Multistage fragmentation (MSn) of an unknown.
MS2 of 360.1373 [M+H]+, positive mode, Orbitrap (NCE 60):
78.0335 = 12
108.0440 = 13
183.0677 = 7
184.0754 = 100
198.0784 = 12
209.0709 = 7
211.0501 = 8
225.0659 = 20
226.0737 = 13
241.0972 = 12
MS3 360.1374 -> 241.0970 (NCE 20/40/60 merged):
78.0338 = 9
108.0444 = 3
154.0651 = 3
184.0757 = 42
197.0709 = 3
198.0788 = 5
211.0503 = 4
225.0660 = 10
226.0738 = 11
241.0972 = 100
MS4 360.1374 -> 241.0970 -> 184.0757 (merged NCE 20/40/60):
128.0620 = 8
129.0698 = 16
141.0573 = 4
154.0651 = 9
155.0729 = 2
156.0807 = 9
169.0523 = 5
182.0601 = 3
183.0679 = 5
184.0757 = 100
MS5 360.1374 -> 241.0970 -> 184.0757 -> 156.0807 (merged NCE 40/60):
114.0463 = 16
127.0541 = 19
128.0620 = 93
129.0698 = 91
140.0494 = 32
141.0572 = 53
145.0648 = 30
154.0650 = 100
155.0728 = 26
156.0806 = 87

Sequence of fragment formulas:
C18H22N3O3S+ -(C4H9NOS)-> C14H13N2O2+ -(C2H3NO)-> C12H10NO+ -(CO)-> C11H10N+
Candidate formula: C18H21N3O3S
Identify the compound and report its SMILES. COc1cccnc1C(=O)Nc1cccc(CN=S2(=O)CCCC2)c1
